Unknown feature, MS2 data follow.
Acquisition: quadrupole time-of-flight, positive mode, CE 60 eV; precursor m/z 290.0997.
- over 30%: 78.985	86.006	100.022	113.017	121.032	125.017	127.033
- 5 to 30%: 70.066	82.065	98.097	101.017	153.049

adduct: [M+H]+
formula: C11H19N3O2S2
name: 1-(3-methanesulfonylpropyl)-4-(1,3-thiazol-2-yl)piperazine
smiles: CS(=O)(=O)CCCN1CCN(c2nccs2)CC1
